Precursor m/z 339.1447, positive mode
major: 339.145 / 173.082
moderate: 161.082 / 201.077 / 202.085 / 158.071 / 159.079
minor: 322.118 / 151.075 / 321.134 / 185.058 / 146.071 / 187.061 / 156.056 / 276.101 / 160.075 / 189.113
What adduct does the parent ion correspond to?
[M+H]+
Neutral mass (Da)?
338.1379
Which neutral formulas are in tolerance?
C16H20F2N4S (-0.7 ppm), C18H18N4O3 (-1.4 ppm), C9H20FN8O3P (-1.7 ppm); 29 CHNOPSFCl formulas within 5 ppm
Molecular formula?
C18H18N4O3
Molecular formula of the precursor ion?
C18H19N4O3+
SMILES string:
c12ccccc1C(N)=NC2=NNC(=O)COc1ccccc1OCC
Instrument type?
Orbitrap ID-X
CE:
NCE 20
